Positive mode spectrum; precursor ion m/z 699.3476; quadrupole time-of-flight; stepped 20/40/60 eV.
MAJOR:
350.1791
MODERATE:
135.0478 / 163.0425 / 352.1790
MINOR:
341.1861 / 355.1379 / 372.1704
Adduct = [2M+H]+
Formula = C19H27NO3S
Smiles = CC(C)(CS(C)(=O)=O)C(=O)N1CC(c2ccccc2)C2(CCC2)C1
